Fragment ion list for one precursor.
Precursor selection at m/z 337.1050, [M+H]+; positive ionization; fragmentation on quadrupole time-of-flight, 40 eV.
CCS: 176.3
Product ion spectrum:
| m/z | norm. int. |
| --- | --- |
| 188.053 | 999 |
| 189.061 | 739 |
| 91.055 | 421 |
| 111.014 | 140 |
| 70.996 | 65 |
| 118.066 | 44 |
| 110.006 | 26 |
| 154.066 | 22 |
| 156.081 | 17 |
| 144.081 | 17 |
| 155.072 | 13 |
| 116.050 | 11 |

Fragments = 189.061 C11H11NS+; 188.053 C11H10NS+; 91.055 C7H7+
Formula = C16H20N2O2S2
Smiles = CCCNC(=O)CS(=O)Cc1csc(Cc2ccccc2)n1
